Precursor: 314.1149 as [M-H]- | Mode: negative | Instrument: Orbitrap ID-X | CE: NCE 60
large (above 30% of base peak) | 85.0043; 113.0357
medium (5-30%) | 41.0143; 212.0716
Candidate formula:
C16H17N3O4
In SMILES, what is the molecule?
CCOC(=O)C1=NNC2C(=O)N(c3cc(C)ccc3C)C(=O)C12
